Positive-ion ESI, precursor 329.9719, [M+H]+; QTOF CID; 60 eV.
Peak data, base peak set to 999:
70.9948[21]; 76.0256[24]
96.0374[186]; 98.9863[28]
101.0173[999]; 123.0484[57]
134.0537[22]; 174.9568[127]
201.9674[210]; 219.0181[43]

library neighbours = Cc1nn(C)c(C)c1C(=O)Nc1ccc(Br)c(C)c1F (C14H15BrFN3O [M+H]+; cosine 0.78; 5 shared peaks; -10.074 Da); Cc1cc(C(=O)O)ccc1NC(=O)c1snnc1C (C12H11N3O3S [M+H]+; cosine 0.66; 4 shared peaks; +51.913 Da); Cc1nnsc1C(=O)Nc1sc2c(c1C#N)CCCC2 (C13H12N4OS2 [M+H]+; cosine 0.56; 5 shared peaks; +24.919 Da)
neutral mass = 328.9634
formula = C11H9BrFN3OS
smiles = C(=O)(Nc1ccc(Br)c(C)c1F)c1snnc1C
